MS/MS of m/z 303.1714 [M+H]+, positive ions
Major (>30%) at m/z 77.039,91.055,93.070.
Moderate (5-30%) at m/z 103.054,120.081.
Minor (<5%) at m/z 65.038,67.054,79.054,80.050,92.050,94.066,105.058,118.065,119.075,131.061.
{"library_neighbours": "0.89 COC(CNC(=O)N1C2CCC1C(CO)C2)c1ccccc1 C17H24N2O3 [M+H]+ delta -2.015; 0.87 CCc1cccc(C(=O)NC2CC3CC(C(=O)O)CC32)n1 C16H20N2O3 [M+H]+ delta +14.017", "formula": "C17H22N2O3", "smiles": "CC(C)c1cccc(C(=O)NC2CC3CC(C(=O)O)CC32)n1", "name": "rac-(1R,5R,6S)-6-[6-(propan-2-yl)pyridine-2-amido]bicyclo[3.2.0]heptane-3-carboxylic acid", "instrument": "Bruker timsTOF Pro 2", "collision_energy": "60 eV", "ccs": "179.5"}
